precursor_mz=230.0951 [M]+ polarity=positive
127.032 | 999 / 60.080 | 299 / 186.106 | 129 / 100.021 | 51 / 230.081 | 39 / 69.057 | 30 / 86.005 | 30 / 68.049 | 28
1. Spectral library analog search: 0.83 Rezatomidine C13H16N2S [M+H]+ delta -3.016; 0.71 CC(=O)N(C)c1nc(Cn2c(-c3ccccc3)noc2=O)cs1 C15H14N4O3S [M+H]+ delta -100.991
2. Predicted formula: C9H16N3O2S+
3. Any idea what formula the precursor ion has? C9H16N3O2S+
4. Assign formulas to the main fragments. 186.106 C8H16N3S+, 127.032 C5H7N2S+, 69.057 C4H7N+, 60.080 C3H10N+
5. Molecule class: Carboxylic acids and derivatives / Amino acids, peptides, and analogues
6. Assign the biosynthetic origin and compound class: Alkaloids > Histidine alkaloids
7. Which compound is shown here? trimethyl-[(2S)-1-oxidanyl-1-oxidanylidene-3-(2-sulfanylidene-1,3-dihydroimidazol-4-yl)propan-2-yl]azanium
8. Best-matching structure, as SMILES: C[N+](C)(C)C(Cc1c[nH]c(=S)[nH]1)C(=O)O
9. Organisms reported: Caenorhabditis elegans
10. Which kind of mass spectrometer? Orbitrap ID-X
11. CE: NCE 30%
